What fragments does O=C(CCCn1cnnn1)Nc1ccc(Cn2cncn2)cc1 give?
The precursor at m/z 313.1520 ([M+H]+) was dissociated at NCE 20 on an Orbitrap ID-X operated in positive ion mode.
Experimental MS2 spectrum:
| m/e | RelativeIntensity | Annotation |
| ---: | ---: | ---: |
| 56.0491 | 3 | C3H6N+ |
| 83.0599 | 2 |  |
| 106.0647 | 28 | C7H8N+ |
| 111.0549 | 7 |  |
| 139.0610 | 11 | C5H7N4O+ |
| 174.0911 | 4 | C11H12NO+ |
| 244.1194 | 100 | C12H14N5O+ |
